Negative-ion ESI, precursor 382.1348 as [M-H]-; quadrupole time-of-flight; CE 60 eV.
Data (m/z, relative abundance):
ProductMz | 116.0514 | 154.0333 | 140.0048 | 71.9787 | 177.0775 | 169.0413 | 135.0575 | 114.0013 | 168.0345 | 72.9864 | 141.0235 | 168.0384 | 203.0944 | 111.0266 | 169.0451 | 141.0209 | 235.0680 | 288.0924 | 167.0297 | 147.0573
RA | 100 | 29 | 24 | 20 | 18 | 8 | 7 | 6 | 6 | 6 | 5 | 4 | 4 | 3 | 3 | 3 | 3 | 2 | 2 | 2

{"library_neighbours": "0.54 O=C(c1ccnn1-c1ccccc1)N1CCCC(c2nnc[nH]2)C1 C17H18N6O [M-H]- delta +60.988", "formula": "C19H21N5O2S", "smiles": "c1cccc2c1CN(C(=O)C(C)Nc1nn3c(=O)cc(CCC)nc3s1)C2"}
